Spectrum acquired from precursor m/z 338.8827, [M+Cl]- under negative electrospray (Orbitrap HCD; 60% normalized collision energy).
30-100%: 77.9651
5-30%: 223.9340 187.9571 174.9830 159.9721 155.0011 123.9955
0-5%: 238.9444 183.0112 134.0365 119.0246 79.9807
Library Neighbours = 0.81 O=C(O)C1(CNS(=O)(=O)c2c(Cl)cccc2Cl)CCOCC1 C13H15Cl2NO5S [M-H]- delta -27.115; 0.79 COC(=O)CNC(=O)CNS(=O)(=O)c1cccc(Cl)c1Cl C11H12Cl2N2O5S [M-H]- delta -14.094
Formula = C6H6Cl2N2O4S2
Precursor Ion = C6H6Cl3N2O4S2-
Fragments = 223.9340 C6H4Cl2NO2S-; 187.9571 C6H3ClNO2S-; 79.9807 H2NO2S-; 77.9651 NO2S-
Smiles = NS(=O)(=O)c1cc(Cl)c(Cl)c(S(N)(=O)=O)c1
Name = dichlorphenamide
